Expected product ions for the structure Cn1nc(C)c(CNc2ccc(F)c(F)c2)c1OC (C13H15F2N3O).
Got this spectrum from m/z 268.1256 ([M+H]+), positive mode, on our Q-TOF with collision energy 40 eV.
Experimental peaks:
mz = [94.0662, 96.0452, 98.0608, 109.0768, 111.0924, 112.0638, 114.0283, 123.0560, 124.0641, 127.0873, 139.0874, 142.0471]
intensity = [8, 8, 20, 8, 12, 13, 8, 6, 100, 20, 84, 40]
annotation = ["", "C5H6NO+", "", "", "C6H11N2+", "C5H8N2O+", "C6H4F2+", "C6H7N2O+", "C6H8N2O+", "C6H11N2O+", "C7H11N2O+", "C7H6F2N+"]
Ion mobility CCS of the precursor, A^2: 159.7
